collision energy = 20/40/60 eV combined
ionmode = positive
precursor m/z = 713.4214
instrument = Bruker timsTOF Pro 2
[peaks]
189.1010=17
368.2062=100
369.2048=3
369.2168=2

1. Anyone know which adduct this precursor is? [2M+Na]+
2. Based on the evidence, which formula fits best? C18H27N5O2
3. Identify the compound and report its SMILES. C(=O)(NCc1ncc(C)c(OC)c1C)Nc1c(C)nn(C(C)C)c1C
